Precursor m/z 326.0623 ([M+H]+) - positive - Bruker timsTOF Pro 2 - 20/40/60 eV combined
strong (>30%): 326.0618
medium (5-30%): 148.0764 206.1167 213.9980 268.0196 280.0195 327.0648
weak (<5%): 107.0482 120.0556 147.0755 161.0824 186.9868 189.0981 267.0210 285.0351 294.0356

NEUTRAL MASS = 325.0538
PRECURSOR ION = C12H17BrN5O+
FRAGMENTS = 280.0195 C10H11BrN5+; 268.0196 C9H11BrN5+
FORMULA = C12H16BrN5O
RDBE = 7
GROUPS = methoxy, pyrazole, pyrimidine, aryl bromide
SMILES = COCCn1cc(Nc2nc(C)nc(C)c2Br)cn1
